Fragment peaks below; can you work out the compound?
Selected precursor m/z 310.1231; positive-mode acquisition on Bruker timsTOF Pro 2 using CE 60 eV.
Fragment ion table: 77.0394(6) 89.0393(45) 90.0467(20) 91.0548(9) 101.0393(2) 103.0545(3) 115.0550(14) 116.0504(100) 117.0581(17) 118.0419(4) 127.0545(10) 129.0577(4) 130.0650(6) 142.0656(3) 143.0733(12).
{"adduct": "[M+H]+", "formula": "C14H19N3O3S", "smiles": "NS(=O)(=O)N(Cc1ccc(C(=O)NC2CC2)cc1)C1CC1"}
